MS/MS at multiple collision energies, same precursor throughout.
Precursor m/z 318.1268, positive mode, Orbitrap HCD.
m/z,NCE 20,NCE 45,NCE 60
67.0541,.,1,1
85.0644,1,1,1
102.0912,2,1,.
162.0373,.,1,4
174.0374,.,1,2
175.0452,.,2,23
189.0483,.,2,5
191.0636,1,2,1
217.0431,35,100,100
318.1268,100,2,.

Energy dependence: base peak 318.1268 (C16H20N3O2S+) at low CE -> 217.0431 (C11H9N2OS+) at high CE.
adduct	[M+H]+
formula	C16H19N3O2S
smiles	O=C(NCc1ccnc(-c2cccs2)c1)NC1CCOCC1
